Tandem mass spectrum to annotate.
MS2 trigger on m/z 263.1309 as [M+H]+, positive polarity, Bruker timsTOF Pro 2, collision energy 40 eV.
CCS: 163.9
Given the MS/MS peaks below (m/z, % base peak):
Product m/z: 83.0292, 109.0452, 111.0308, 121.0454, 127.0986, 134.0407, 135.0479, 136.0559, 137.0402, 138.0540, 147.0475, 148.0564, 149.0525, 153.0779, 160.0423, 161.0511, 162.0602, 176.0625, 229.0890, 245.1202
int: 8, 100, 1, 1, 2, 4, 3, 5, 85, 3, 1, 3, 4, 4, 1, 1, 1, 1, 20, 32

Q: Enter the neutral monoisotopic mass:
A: 262.1230
Q: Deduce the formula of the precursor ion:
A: C13H16FN4O+
Q: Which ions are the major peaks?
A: 245.1202 C13H14FN4+, 137.0402 C8H6FO+, 109.0452 C7H6F+
Q: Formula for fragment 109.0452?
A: C7H6F+
Q: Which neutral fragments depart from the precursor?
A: H2O (water) to 245.1202
Q: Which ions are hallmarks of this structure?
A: 109.0452 = fluorobenzyl
Q: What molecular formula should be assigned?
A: C13H15FN4O
Q: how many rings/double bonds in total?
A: 8
Q: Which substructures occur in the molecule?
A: amide, benzene ring, aryl fluoride
Q: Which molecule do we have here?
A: 5-fluoro-2-methyl-N-[5-(propan-2-yl)-4H-1,2,4-triazol-3-yl]benzamide
Q: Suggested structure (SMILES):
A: Cc1ccc(F)cc1C(=O)Nc1nnc(C(C)C)[nH]1
